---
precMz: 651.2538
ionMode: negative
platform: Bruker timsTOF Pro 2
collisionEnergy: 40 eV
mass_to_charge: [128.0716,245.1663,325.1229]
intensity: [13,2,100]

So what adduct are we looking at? [2M-H]-. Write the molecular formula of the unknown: C15H22N2O4S. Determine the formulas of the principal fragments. 325.1229 C15H21N2O4S-, 128.0716 C6H10NO2-. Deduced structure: Cc1cc(C)cc(CNS(=O)(=O)N2CCC(C(=O)O)CC2)c1.
